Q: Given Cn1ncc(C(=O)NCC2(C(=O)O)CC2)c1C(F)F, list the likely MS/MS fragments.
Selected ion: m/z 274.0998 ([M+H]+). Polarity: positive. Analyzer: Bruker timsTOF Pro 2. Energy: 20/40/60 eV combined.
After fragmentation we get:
109.040;3.7
119.024;3.7
131.042;2.7
139.031;3.4
159.037;100.0
213.084;2.1
256.090;21.0
CCS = 156.0
